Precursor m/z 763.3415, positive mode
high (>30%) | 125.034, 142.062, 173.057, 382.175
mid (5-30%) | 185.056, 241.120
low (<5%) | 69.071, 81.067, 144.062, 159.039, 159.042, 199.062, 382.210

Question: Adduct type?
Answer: [2M+H]+
Question: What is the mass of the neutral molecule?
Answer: 381.1664
Question: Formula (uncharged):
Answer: C19H22F3N3O2
Question: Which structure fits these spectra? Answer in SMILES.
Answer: C1CCCC(C(NC(=O)c2cc(O)n(C)n2)c2cccc(C(F)(F)F)c2)C1
Question: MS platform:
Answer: Bruker timsTOF Pro 2
Question: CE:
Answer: stepped 20/40/60 eV
Question: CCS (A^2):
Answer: 278.1
